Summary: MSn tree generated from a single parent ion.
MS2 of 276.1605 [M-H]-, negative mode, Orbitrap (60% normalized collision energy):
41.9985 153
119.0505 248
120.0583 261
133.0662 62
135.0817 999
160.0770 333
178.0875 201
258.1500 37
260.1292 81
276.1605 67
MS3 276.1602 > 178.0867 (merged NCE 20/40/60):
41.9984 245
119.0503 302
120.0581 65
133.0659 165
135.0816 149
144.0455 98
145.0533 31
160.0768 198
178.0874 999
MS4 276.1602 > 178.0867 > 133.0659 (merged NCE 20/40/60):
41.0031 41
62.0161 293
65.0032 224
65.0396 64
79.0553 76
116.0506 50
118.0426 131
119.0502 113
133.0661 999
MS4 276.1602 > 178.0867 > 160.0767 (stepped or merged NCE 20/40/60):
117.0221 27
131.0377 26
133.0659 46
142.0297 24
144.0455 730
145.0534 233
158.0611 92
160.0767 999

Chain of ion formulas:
C16H22NO3- -(C6H10O)-> C10H12NO2- -(CH3NO)-> C9H9O-
C16H22NO3- -(C6H10O)-> C10H12NO2- -(H2O)-> C10H10NO-
1. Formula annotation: C16H23NO3
2. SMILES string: CC(C)c1ccc(C(=O)NC2CCCCC2O)c(O)c1
